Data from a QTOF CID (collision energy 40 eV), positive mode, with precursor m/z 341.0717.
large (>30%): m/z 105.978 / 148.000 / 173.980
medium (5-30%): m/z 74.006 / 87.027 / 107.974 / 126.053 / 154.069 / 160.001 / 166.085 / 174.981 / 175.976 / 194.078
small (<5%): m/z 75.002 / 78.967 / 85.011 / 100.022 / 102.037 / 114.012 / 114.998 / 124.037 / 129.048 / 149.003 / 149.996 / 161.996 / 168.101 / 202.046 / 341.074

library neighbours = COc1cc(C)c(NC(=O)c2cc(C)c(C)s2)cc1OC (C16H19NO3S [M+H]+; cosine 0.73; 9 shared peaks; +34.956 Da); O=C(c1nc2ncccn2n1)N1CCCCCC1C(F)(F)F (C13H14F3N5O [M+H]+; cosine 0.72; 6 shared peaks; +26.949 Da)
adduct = [M+H]+
formula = C11H15F3N4OS2
smiles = CSc1nsc(NC(=O)N(CCC(F)(F)F)C2CCC2)n1
name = 3-cyclobutyl-1-[3-(methylsulfanyl)-1,2,4-thiadiazol-5-yl]-3-(3,3,3-trifluoropropyl)urea
